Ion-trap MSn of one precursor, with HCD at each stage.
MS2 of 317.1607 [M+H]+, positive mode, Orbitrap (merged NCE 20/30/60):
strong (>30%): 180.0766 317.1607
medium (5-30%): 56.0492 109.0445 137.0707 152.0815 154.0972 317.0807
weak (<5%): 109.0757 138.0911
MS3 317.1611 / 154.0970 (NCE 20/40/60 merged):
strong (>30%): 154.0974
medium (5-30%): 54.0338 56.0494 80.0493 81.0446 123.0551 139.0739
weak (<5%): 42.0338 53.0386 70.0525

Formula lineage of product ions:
C16H21N4O3+, minus C9H9NO2 gives C7H12N3O+
1. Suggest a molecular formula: C16H20N4O3
2. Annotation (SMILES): COc1ccc(NC(=O)Nc2c(C)nc(OC)nc2C)c(C)c1
